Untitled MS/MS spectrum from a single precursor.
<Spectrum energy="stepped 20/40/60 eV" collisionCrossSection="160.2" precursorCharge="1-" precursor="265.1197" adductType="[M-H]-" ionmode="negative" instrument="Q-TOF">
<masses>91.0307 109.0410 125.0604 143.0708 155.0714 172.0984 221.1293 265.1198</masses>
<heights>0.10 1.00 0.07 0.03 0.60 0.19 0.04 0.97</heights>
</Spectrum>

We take [M-H]-, so the intact neutral weighs 265.1197 + 1.0073 = 266.1270 Da.
10 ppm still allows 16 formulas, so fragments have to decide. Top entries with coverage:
C13H18N2O4 +1.2 ppm, 100%
C11H20F2N2OS +2.0 ppm, 94%
C11H23O5P -5.0 ppm, 91%
C7H19N6O3P +5.1 ppm, 95%
Fragment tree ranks C13H18N2O4 first (+1.2 ppm, RDBE 6).
So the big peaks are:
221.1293 C12H17N2O2-, loss of carbon dioxide (CO2)
172.0984 C8H14NO3-, loss of C5H3NO
155.0714 C8H11O3-, loss of C5H6N2O
143.0708 C7H11O3-, loss of C6H6N2O
125.0604 C7H9O2-, loss of C6H8N2O2
109.0410 C5H5N2O-, loss of C8H12O3
91.0307 C5H3N2-, loss of C8H14O4
Explained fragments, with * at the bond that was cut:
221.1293 *C(CNC(=O)c1ccc[nH]1)C1CCOCC1
172.0984 *NCC(C(=O)O)C1CCOCC1
155.0714 *CC(C(=O)O)C1CCOCC1
143.0708 *C(C(=O)O)C1CCOCC1
This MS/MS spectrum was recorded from O=C(NCC(C(=O)O)C1CCOCC1)c1ccc[nH]1, which has the formula C13H18N2O4.
